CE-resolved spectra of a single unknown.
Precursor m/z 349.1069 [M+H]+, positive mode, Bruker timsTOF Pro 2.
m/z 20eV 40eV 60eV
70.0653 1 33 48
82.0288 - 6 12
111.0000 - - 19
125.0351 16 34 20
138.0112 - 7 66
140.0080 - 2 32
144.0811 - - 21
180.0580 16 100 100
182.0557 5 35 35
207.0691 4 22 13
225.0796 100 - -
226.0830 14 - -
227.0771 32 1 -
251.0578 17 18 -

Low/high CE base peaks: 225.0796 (C11H14ClN2O+) / 180.0580 (C10H11ClN+).
Q: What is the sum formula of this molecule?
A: C16H17ClN4O3
Q: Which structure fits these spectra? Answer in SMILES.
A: Cc1cc(NC(=O)NC2CCCN(c3ccccc3Cl)C2=O)on1
Q: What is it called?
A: 1-[1-(2-chlorophenyl)-2-oxopiperidin-3-yl]-3-(3-methyl-1,2-oxazol-5-yl)urea
